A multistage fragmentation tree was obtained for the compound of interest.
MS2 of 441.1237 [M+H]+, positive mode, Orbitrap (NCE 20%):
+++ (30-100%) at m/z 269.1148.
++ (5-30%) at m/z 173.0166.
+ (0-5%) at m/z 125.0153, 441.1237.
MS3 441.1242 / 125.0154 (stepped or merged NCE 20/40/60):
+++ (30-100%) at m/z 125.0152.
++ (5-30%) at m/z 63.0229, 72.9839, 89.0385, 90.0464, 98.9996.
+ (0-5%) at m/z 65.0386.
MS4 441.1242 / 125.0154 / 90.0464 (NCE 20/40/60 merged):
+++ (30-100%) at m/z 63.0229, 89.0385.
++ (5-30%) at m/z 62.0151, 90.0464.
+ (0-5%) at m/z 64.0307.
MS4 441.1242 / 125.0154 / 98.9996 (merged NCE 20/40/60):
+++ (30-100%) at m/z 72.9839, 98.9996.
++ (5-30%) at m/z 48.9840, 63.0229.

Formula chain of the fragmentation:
C21H19ClFN6O2+, minus C14H13FN6O2 gives C7H6Cl+, minus Cl gives C7H6+
C21H19ClFN6O2+, minus C14H13FN6O2 gives C7H6Cl+, minus C2H2 gives C5H4Cl+
Formula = C21H18ClFN6O2
Class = Pyrimidines and pyrimidine derivatives
Smiles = c1cnc(Nc2ccnn2C)nc1-c1ccn(C(CO)c2ccc(Cl)c(F)c2)c(=O)c1
Name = Ravoxertinib
